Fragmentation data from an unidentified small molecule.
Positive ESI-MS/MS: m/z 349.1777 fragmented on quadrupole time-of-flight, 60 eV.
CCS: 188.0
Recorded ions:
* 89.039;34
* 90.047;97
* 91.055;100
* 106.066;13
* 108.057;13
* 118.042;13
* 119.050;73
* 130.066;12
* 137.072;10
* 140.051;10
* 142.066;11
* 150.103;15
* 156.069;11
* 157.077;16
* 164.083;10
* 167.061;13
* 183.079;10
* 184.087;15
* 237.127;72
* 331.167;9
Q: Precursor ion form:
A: [M+H]+
Q: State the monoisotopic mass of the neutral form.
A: 348.1699
Q: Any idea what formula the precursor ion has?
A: C19H21N6O+
Q: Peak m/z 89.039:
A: C7H5+
Q: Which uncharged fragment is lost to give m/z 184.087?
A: C8H11N3O
Q: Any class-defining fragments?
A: 91.055 = benzyl/tropylium
Q: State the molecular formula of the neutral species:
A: C19H20N6O
Q: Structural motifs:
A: amide; benzene ring; pyrazole; pyrimidine
Q: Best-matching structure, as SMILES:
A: O=C(Nc1cc2n(n1)CCCC2)c1cccc(CNc2ccncn2)c1
